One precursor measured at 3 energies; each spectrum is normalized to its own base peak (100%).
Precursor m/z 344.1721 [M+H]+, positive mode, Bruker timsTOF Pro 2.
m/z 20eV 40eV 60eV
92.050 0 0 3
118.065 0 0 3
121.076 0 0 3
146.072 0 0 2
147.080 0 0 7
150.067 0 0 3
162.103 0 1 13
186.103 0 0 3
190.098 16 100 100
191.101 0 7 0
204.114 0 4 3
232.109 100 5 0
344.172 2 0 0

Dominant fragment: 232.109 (C12H14N3O2+) at low energy, 190.098 (C10H12N3O+) at high energy.
Question: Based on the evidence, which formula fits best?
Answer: C17H21N5O3
Question: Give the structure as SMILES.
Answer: Cc1cc(CNC(=O)CCc2c(C)c3c(C)nn(C)c3[nH]c2=O)no1
